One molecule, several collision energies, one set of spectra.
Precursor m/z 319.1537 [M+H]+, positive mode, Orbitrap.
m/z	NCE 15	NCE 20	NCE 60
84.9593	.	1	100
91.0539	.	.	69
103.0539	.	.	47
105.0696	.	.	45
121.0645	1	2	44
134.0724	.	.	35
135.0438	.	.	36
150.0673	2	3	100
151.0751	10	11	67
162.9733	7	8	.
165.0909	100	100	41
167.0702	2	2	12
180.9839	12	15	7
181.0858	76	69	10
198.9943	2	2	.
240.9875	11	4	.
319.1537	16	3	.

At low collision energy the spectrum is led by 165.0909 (C10H13O2+); at high energy, 150.0673 (C9H10O2+) takes over.
Exercise: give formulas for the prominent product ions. 181.0858 C10H13O3+, 167.0702 C9H11O3+, 165.0909 C10H13O2+, 151.0751 C9H11O2+, 150.0673 C9H10O2+, 135.0438 C8H7O2+, 134.0724 C9H10O+, 121.0645 C8H9O+
What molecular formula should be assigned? C18H22O5
Which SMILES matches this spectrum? O(C)c1cc(CCc2ccc(OC)c(OC)c2)cc(OC)c1O
Identity: Chrysotoxine
